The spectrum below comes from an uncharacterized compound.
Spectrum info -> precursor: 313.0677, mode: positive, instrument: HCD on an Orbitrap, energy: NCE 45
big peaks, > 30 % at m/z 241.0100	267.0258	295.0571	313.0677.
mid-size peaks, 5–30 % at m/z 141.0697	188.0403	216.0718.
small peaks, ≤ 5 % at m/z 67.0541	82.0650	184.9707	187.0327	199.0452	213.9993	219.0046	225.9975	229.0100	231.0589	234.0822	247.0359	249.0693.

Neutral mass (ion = [M+H]+): 313.0677 - 1.0073 = 312.0604 Da.
Only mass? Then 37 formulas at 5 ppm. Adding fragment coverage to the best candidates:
C11H10F2N6OS -0.2 ppm, 96%
C7H15F3N2O6S +0.4 ppm, 96%
C13H16N2O3S2 +0.6 ppm, 99%
C9H12F3N4O3P +1.6 ppm, 97%
C12H18ClFO4S +1.9 ppm, 95%
Tied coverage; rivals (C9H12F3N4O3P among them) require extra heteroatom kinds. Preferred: C13H16N2O3S2, +0.6 ppm, RDBE 7.
Assign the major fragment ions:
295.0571 C13H15N2O2S2+, loss of water (H2O)
267.0258 C11H11N2O2S2+, loss of C2H6O
247.0359 C12H11N2S2+, loss of CH6O3
241.0100 C9H9N2O2S2+, loss of C4H8O
216.0718 C12H12N2S+, loss of CH5O3S
Substructures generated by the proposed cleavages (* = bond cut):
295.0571 *C1CCCN(c2nc3c(S(C)(=O)=O)cccc3s2)C1
216.0718 *c1cccc2sc(N3CCCC(*)C3)nc12
The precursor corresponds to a C13H16N2O3S2 species with structure CS(=O)(=O)c1cccc2sc(N3CCCC(O)C3)nc12.
